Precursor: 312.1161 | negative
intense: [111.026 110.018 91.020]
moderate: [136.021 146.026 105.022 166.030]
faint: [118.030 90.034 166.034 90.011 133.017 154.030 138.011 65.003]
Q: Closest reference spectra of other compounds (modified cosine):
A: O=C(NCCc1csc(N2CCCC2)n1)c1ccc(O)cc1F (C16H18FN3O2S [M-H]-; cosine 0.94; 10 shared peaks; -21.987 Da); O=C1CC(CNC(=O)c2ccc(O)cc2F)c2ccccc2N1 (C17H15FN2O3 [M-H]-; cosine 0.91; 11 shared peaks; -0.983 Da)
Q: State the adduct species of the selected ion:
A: [M-H]-
Q: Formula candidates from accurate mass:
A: C17H16FN3O2 (+2.3 ppm), C17H19N3OS (-4.8 ppm), C9H21ClFN7S (-5.7 ppm); 34 CHNOPSFCl formulas within 10 ppm
Q: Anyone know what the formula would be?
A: C17H16FN3O2
Q: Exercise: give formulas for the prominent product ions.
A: 146.026 C8H4NO2-, 136.021 C7H3FNO-, 111.026 C6H4FO-
Q: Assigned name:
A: 2-fluoro-4-hydroxy-N-(2-{8-methylimidazo[1,2-a]pyridin-2-yl}ethyl)benzamide
Q: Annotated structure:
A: Cc1cccn2cc(CCNC(=O)c3ccc(O)cc3F)nc12
Q: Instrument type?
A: Bruker timsTOF Pro 2
Q: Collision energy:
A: 60 eV
Q: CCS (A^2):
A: 178.0
